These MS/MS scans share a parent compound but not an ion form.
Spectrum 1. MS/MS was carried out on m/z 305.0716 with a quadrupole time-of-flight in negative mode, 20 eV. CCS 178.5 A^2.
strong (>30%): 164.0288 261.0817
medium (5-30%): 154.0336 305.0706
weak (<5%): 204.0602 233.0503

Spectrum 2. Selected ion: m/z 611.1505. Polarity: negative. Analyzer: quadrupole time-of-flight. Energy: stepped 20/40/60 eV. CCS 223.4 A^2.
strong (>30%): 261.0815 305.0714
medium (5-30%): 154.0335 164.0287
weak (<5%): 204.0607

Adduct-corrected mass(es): 306.0789 from 305.0716 as [M-H]-, 306.0789 from 611.1505 as [2M-H]-.
{"formula": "C13H14N4O3S", "fragments": "from the [M-H]- precursor, 261.0817 C12H13N4OS-; 164.0288 C7H6N3S-", "smiles": "c1nc(-c2cnn(C)c2)sc1C(=O)N1CCCC1C(=O)O", "name": "1-[2-(1-methyl-1H-pyrazol-4-yl)-1,3-thiazole-5-carbonyl]pyrrolidine-2-carboxylic acid"}
